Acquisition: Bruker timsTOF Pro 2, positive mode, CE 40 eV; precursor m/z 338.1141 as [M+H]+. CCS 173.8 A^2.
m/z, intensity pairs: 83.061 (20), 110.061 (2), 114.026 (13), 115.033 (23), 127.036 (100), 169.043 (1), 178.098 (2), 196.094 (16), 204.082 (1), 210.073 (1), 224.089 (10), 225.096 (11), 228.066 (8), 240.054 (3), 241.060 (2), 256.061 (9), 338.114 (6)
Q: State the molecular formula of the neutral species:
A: C16H17F2N3OS
Q: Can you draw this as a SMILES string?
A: O=C1C(Sc2nccn2C)CCCN1Cc1ccc(F)cc1F
